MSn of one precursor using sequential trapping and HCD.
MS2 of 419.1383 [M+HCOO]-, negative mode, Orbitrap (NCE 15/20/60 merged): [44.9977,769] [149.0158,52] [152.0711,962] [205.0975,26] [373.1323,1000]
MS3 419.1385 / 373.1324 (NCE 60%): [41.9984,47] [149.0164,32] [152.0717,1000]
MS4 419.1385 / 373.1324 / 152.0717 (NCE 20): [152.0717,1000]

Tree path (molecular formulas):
C21H24ClN2O5-, minus CH2O2 gives C20H22ClN2O3-, minus C12H12ClNO gives C8H10NO2-
Question: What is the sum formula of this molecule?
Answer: C20H23ClN2O3
Question: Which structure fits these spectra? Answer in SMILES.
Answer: CC(C(=O)NC1CCc2cc(Cl)ccc21)N1C(=O)C2CCCCC2C1=O
Question: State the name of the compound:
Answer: N-(5-chloro-2,3-dihydro-1H-inden-1-yl)-2-(1,3-dioxo-octahydro-1H-isoindol-2-yl)propanamide
